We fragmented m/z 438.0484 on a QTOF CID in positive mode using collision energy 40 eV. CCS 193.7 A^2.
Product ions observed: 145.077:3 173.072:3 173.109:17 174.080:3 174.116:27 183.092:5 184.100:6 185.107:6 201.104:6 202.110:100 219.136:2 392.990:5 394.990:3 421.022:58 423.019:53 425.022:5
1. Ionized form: [M+H]+
2. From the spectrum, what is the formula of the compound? C18H20BrN3O3S
3. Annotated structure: NC(=O)c1cc(N2CCCCC2)ccc1NS(=O)(=O)c1cccc(Br)c1
